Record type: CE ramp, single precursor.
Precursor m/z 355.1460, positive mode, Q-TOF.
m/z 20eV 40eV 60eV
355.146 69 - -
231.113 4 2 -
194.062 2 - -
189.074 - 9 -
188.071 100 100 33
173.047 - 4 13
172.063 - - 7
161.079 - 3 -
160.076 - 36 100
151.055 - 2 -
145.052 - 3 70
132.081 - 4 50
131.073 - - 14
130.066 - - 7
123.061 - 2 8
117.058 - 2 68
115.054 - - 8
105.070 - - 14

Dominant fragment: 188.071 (C11H10NO2+) at low energy, 160.076 (C10H10NO+) at high energy.
In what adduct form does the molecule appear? [M+H]+. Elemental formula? C20H19FN2O3. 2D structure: CC1(C)C(=O)Nc2cc(C(=O)N3CCOc4cccc(F)c4C3)ccc21.
